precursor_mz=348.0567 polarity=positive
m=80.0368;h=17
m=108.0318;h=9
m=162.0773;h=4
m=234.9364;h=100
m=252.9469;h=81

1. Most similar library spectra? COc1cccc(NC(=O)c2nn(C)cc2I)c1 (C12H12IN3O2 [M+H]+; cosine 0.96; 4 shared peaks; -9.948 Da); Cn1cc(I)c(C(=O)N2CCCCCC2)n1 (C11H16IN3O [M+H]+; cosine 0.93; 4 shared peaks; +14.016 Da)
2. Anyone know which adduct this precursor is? [M+H]+
3. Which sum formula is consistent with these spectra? C16H14ClN3O2S
4. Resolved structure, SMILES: Cc1ccc(OCC(=O)Nc2c(Cl)ccc3nsnc23)cc1C
5. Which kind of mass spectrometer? Orbitrap ID-X
6. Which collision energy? NCE 60
